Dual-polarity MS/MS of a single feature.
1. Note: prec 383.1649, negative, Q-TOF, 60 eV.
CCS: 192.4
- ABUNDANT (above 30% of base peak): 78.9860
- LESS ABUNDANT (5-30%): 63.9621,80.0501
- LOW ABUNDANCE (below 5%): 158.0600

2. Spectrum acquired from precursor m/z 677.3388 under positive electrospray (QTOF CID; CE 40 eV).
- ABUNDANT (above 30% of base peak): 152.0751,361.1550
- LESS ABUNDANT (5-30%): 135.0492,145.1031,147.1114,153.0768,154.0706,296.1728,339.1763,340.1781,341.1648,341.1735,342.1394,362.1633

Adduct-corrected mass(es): 338.1667 from 383.1649 as [M+HCOO]-, 338.1658 from 677.3388 as [2M+H]+.
{"formula": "C17H26N2O3S", "fragments": "from the [2M+H]+ precursor, 152.0751 C5H14NO2S+, 135.0492 C5H11O2S+", "smiles": "CC(CCS(C)(=O)=O)NC(=O)NC(c1ccccc1)C1CCC1"}
